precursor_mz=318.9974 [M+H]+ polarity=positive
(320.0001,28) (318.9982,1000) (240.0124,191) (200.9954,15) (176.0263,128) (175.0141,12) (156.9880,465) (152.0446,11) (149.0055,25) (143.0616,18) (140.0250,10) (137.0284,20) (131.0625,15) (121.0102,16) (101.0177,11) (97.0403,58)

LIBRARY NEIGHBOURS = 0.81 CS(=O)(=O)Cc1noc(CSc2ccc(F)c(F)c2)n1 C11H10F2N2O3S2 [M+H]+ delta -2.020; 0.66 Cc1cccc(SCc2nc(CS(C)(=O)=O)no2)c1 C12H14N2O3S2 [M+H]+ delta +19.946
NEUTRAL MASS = 317.9900
FORMULA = C11H11ClN2O3S2
FRAGMENTS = 156.9880 C7H6ClS+; 97.0403 C4H5N2O+
RDBE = 7
SMILES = CS(=O)(=O)Cc1noc(CSc2cccc(Cl)c2)n1
NAME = 5-{[(3-chlorophenyl)sulfanyl]methyl}-3-(methanesulfonylmethyl)-1,2,4-oxadiazole
INSTRUMENT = Bruker timsTOF Pro 2
COLLISION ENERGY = 20/40/60 eV combined
CCS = 162.4
